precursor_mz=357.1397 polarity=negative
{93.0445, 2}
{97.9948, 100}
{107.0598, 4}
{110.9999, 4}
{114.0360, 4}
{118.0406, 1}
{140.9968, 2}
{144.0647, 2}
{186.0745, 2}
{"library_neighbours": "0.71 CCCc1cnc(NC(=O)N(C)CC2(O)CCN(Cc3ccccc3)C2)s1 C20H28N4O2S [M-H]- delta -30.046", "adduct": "[M-H]-", "formula": "C18H22N4O2S", "smiles": "CCCc1cnc(NC(=O)N2CCNC(=O)CC2c2ccccc2)s1", "instrument": "Bruker timsTOF Pro 2", "collision_energy": "60 eV", "ccs": "194.6"}
